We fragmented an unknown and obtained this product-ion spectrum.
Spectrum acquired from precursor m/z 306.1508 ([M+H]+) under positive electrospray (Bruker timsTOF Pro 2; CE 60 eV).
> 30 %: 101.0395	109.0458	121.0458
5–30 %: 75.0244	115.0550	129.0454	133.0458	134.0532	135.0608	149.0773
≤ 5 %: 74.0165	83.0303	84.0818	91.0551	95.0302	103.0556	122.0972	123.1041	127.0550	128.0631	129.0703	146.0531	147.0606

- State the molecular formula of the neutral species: C17H20FNO3
- Which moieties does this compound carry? carboxylic acid; amide; benzene ring; pyrrolidine; aryl fluoride
- Annotation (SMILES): CC1(C(=O)O)CCN(C(=O)C2(c3ccc(F)cc3)CCC2)C1
